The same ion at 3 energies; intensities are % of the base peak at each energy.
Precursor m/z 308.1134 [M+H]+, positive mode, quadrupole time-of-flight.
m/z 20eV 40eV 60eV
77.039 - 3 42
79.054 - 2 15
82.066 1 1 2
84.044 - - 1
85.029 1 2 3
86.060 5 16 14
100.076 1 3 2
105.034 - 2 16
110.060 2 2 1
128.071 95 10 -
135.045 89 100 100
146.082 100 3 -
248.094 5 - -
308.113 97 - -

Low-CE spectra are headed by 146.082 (C6H12NO3+); high-CE spectra are headed by 135.045 (C8H7O2+).
{"fragments": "146.082 C6H12NO3+, 135.045 C8H7O2+, 128.071 C6H10NO2+, 105.034 C7H5O+, 86.060 C4H8NO+, 79.054 C6H7+, 77.039 C6H5+", "formula": "C15H17NO6", "smiles": "O=C(O)CC1CN(C(=O)Cc2ccc3c(c2)OCO3)CCO1"}
